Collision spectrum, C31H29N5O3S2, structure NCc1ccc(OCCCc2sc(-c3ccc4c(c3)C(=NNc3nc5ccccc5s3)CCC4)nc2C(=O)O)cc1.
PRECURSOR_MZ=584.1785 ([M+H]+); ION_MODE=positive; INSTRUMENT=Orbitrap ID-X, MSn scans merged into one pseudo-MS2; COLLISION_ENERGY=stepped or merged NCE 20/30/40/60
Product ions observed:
150.0248:732[C7H6N2S+] 151.0325:776[C7H7N2S+] 186.0374:999[C11H8NS+] 254.0877:517 265.0798:595[C16H13N2S+] 284.0623:952 311.0856:711 313.1011:557
